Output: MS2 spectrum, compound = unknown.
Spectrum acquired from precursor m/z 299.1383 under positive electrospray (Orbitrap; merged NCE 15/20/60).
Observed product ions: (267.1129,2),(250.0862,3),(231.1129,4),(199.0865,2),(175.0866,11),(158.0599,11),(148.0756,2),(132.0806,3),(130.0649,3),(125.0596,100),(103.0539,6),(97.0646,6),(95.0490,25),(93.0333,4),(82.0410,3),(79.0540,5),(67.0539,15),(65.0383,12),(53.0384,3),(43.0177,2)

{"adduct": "[M+H]+", "formula": "C17H18N2O3", "smiles": "COCC(NC(=O)c1cc2cccc(C)c2[nH]1)c1ccco1"}
